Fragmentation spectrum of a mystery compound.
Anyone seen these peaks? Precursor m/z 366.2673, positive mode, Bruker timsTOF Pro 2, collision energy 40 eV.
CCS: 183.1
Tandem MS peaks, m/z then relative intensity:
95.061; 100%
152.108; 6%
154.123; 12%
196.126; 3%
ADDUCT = [M+H]+
FORMULA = C19H32FN5O
GROUPS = secondary amine; tertiary amine; piperidine; pyrrolidine; pyrazole
SMILES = Cn1cc(CN2CC(F)CC2CNC2CCN(C3CCOC3)CC2)cn1
